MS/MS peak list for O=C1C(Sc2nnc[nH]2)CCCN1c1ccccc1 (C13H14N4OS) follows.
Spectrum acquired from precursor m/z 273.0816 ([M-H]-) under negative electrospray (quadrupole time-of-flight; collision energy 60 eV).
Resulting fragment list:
> 30 %: 98.989, 99.996 | 5–30 %: 70.982
Collision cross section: 173.1
